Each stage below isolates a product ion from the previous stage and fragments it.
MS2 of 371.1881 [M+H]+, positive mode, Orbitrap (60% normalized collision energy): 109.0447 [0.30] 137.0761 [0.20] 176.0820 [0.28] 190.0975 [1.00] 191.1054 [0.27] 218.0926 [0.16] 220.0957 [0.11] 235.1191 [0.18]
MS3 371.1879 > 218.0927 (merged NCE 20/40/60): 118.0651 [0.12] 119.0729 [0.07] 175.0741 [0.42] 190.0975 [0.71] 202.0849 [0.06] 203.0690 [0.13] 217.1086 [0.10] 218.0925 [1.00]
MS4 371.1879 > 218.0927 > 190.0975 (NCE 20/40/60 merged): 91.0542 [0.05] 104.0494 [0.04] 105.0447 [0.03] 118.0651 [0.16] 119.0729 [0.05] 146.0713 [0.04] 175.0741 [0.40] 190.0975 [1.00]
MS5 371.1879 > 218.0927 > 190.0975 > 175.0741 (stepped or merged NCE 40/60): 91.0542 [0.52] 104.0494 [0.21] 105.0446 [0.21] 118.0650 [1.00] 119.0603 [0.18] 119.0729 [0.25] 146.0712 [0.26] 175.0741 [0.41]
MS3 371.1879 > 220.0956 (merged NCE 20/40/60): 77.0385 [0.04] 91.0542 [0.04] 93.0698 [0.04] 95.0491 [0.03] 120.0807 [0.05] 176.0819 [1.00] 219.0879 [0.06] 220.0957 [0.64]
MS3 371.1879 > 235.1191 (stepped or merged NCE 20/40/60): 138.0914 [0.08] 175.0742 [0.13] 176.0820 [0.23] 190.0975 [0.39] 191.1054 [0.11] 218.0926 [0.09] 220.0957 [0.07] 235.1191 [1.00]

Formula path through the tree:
C20H24FN4O2+ -(C9H12FN)-> C11H12N3O2+ -(CO)-> C10H12N3O+ -(CH3)-> C9H9N3O+
C20H24FN4O2+ -(C10H12F)-> C10H12N4O2+
C20H24FN4O2+ -(C9H9F)-> C11H15N4O2+
Formula	C20H23FN4O2
Smiles	Cc1nc2c(c(C)c1CC(=O)NC(C)(C)c1ccc(F)cc1)c(=O)[nH]n2C
